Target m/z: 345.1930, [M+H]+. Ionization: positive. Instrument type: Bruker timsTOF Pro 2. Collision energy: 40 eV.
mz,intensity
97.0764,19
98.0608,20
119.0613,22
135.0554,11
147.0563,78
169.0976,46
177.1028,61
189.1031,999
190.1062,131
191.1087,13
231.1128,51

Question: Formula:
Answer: C18H24N4O3
Question: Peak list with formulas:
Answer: 231.1128 C13H15N2O2+, 189.1031 C11H13N2O+, 177.1028 C10H13N2O+, 169.0976 C8H13N2O2+, 147.0563 C8H7N2O+
Question: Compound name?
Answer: 1-[3-oxo-3-(5-oxo-1,4-diazepan-1-yl)propyl]-3-propyl-2,3-dihydro-1H-1,3-benzodiazol-2-one
Question: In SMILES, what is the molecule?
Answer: CCCn1c(=O)n(CCC(=O)N2CCNC(=O)CC2)c2ccccc21
